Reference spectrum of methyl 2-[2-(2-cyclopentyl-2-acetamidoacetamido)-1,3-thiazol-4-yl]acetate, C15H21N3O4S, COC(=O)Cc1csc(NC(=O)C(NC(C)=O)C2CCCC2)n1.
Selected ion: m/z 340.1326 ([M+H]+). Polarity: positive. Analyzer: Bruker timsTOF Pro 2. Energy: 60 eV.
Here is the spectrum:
# +++ (above 30% of base peak)
98.0967 [C6H12N+], 113.0172 [C4H5N2S+]
# ++ (5-30%)
70.9952, 81.0700 [C6H9+], 86.0062 [C3H4NS+]
# + (below 5%)
69.0449 [C3H5N2+], 79.0546 [C6H7+], 115.0130, 137.0172
